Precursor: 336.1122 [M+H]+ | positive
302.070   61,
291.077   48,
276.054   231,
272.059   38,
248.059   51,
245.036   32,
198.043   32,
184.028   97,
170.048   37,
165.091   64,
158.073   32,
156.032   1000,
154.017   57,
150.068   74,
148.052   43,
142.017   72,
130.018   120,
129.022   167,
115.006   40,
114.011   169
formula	C16H18ClN3O3
precursor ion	C16H19ClN3O3+
groups	methoxy; benzene ring; morpholine; pyrimidine; aryl chloride
name	4-(5-chloropyrimidin-2-yl)-2-(3,4-dimethoxyphenyl)morpholine
smiles	c1nc(N2CCOC(c3ccc(OC)c(OC)c3)C2)ncc1Cl
instrument	Bruker timsTOF Pro 2
collision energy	40 eV
ccs	173.7
